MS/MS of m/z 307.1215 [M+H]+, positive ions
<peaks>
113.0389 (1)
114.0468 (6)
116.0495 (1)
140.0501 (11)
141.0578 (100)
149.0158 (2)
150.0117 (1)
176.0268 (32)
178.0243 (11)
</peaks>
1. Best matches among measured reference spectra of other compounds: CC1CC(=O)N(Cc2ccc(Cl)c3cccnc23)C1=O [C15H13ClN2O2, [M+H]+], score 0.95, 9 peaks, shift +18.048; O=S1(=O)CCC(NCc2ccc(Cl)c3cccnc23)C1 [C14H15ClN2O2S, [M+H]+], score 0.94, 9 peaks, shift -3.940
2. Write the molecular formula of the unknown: C16H19ClN2O2
3. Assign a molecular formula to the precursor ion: C16H20ClN2O2+
4. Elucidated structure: COC1CC(CO)N(Cc2cc(Cl)cc3cccnc23)C1
5. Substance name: [(2S,4S)-1-[(6-chloroquinolin-8-yl)methyl]-4-methoxypyrrolidin-2-yl]methanol
6. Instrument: Bruker timsTOF Pro 2
7. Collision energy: 60 eV
8. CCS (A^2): 165.9
